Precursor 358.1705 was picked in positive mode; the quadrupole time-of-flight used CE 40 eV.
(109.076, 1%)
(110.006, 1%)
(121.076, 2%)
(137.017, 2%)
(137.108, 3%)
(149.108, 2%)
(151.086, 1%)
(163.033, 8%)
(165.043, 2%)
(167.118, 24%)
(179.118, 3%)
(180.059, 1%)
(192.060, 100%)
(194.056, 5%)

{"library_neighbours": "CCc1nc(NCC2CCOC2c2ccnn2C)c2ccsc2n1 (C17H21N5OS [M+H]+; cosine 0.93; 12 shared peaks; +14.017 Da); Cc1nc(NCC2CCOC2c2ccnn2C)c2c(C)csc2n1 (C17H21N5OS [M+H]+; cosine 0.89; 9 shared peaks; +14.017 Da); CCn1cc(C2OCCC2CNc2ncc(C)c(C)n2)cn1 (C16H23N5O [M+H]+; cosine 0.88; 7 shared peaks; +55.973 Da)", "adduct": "[M+H]+", "formula": "C18H23N5OS", "fragments": "192.060 C9H10N3S+; 167.118 C9H15N2O+; 163.033 C8H7N2S+", "smiles": "CCc1nc(NCC2CCOC2c2ccnn2CC)c2ccsc2n1"}
